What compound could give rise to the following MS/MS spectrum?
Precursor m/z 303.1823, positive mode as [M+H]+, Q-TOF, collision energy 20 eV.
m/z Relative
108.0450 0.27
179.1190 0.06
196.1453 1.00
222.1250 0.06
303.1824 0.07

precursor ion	C16H23N4O2+
formula	C16H22N4O2
rdbe	8
groups	amide
smiles	CCc1nnc(CC2CCC(NC(=O)c3c[nH]cc3C)C2)o1
